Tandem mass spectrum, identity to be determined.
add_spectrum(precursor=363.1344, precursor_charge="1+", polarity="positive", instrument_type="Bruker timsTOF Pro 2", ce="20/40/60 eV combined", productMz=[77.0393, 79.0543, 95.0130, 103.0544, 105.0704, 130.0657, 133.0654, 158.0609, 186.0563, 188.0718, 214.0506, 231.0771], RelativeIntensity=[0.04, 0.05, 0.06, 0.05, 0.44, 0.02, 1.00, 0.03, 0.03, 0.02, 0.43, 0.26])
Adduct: [M+H]+
Formula: C21H18N2O4
Smiles: O=C(NC1CCOc2ccccc21)c1cccc(NC(=O)c2ccco2)c1
